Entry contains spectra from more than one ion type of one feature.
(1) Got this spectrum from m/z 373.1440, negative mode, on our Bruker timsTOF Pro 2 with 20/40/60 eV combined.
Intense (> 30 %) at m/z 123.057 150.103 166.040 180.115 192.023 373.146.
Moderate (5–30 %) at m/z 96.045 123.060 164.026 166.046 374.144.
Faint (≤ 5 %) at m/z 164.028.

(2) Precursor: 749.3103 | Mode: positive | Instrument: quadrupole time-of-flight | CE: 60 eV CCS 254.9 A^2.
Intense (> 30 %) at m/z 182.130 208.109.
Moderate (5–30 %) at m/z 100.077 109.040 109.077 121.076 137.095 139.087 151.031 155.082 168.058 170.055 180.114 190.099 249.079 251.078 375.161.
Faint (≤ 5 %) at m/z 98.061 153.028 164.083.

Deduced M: 374.1513 from 373.1440 as [M-H]-; 374.1515 from 749.3103 as [2M+H]+.
1. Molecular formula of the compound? C19H23ClN4O2
2. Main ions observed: from the [M-H]- precursor, 166.046 C9H9ClN-; 123.057 C6H7N2O-; 96.045 C5H6NO-
3. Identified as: N-[(1R,2S)-2-(4-chlorophenyl)cyclopropyl]-2-methyl-2-(1-methyl-1H-pyrazol-4-yl)morpholine-4-carboxamide
4. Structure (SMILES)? Cn1cc(C2(C)CN(C(=O)NC3CC3c3ccc(Cl)cc3)CCO2)cn1
